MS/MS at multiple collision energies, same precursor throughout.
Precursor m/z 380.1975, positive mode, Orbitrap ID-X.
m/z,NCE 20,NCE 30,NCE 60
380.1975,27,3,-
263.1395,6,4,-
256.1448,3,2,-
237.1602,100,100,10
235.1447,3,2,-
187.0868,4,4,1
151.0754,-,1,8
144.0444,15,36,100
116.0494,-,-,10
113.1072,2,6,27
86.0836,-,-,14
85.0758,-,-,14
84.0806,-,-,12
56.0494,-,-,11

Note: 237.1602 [C13H21N2O2+] is the top peak at low CE, replaced by 144.0444 [C9H6NO+] once the energy is high.
1. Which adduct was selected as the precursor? [M+H]+
2. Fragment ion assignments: 237.1602 C13H21N2O2+; 144.0444 C9H6NO+; 113.1072 C6H13N2+; 86.0836 C4H10N2+; 85.0758 C4H9N2+; 84.0806 C5H10N+; 56.0494 C3H6N+
3. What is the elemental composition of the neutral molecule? C22H25N3O3
4. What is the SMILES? c12ccccc1[nH]c(C(=O)N1CCN(CCOc3ccc(OC)cc3)CC1)c2
